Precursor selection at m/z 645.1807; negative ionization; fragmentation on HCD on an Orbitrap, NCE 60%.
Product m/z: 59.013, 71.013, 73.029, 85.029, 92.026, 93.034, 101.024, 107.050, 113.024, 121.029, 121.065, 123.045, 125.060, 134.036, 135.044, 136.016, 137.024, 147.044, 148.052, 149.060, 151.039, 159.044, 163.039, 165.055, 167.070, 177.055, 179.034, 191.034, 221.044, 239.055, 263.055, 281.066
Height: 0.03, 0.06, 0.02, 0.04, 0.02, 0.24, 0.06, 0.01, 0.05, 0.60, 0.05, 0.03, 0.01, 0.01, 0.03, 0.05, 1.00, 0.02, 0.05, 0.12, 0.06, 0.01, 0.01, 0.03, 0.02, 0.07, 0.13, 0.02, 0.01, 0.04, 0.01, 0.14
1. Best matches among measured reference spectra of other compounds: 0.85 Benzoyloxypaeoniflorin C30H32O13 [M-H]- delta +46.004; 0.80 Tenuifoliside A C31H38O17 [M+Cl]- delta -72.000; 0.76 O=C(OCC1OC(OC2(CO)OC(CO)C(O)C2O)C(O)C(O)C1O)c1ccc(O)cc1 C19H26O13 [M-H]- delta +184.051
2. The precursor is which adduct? [M+HCOO]-
3. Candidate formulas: C30H32O13 (-3.0 ppm), C21H43Cl2N2O9PS (+3.5 ppm), C25H34F5N2O5PS (-3.5 ppm); 420 CHNOPSFCl formulas within 5 ppm
4. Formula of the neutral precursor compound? C30H32O13
5. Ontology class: Prenol lipids
6. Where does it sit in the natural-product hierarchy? Terpenoids / Monoterpenoids / Pinane monoterpenoids
7. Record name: mudanpioside C
8. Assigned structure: c1ccccc1C(=O)OCC12C3OC4(O)CC(C)(O3)C1(OC1OC(COC(=O)c3ccc(O)cc3)C(O)C(O)C1O)CC42
9. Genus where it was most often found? Paeonia
